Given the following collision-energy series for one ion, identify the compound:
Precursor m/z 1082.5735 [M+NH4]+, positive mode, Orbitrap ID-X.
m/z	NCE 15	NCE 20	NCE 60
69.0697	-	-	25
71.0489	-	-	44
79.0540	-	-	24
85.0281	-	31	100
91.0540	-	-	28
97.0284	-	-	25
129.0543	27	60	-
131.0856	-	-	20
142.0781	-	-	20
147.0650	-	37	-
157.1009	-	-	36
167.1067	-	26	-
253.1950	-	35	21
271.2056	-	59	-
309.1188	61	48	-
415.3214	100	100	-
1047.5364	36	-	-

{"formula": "C51H84O23", "class": "Steroids and steroid derivatives / Steroidal glycosides", "smiles": "CC(CCC1(O)OC2CC3C4CC=C5CC(OC6OC(CO)C(OC7OC(CO)C(O)C(O)C7O)C(O)C6OC6OC(C)C(O)C(O)C6O)CCC5(C)C4CCC3(C)C2C1C)COC1OC(CO)C(O)C(O)C1O", "name": "Protodeltonin", "reported_from": "Balanites aegyptiaca, Trigonella foenum-graecum, Dioscorea sinoparviflora and others"}
